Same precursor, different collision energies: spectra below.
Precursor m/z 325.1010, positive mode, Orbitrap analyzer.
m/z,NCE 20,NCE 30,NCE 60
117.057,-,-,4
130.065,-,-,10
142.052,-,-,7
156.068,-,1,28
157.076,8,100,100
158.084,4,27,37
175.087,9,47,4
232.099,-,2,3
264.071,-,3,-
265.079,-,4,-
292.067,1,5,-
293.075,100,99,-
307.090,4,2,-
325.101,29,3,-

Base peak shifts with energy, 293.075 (C17H13N2OS+) first, then 157.076 (C10H9N2+) at the top of the ramp.
Q: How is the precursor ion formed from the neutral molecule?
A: [M+H]+
Q: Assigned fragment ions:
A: 293.075 C17H13N2OS+; 158.084 C10H10N2+; 157.076 C10H9N2+; 156.068 C10H8N2+
Q: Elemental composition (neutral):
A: C18H16N2O2S
Q: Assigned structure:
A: COC(=O)c1ccccc1SCc1nc2ccccc2nc1C
